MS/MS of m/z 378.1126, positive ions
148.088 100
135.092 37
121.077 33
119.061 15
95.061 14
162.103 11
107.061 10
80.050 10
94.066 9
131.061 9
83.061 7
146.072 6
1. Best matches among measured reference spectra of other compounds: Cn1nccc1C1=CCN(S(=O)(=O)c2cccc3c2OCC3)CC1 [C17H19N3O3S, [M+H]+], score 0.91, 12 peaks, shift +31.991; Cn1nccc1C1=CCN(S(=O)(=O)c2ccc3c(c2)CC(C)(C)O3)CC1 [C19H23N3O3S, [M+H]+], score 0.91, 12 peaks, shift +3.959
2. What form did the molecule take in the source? [M+H]+
3. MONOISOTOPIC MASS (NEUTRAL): 377.1045
4. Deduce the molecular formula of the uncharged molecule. C17H19N3O5S
5. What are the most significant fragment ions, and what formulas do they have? 148.088 C8H10N3+, 135.092 C8H11N2+, 121.077 C7H9N2+
6. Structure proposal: Cn1nccc1C1=CCN(S(=O)(=O)c2ccc(OCC(=O)O)cc2)CC1
7. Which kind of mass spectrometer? Bruker timsTOF Pro 2
8. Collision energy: 60 eV
9. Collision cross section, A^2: 189.9
